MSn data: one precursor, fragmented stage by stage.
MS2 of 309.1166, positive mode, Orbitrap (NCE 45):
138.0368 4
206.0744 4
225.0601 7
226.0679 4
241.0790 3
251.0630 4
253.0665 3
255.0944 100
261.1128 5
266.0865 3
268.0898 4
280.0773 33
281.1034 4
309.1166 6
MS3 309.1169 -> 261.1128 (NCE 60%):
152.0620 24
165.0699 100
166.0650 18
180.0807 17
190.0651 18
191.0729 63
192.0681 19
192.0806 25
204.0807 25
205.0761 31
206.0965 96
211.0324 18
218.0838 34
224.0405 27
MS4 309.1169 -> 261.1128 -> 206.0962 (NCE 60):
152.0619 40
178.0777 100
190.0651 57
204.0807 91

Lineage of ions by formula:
C17H17N4S+ -(CH4S)-> C16H13N4+ -(CHN3)-> C15H12N+
adduct	[M+H]+
formula	C17H16N4S
name	Deschloroetizolam
smiles	CCc1cc2c(s1)-n1c(C)nnc1CN=C2c1ccccc1
